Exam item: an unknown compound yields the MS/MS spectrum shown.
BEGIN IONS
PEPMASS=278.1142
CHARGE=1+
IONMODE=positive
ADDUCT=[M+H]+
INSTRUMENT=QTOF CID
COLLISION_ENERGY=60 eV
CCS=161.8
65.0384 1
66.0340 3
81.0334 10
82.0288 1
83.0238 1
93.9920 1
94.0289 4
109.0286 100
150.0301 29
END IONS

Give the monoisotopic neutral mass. 277.1063. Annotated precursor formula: C13H16N3O4+. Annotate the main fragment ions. 150.0301 C6H4N3O2+; 109.0286 C6H5O2+; 94.0289 C5H4NO+; 81.0334 C5H5O+. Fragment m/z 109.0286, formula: C6H5O2+. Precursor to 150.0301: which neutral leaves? C7H12O2. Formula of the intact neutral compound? C13H15N3O4. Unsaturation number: 8. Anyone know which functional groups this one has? ester, amide, furan, pyrazole. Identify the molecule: ethyl 1-methyl-3-(3-methylfuran-2-amido)-1H-pyrazole-4-carboxylate. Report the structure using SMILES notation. CCOC(=O)c1cn(C)nc1NC(=O)c1occc1C.
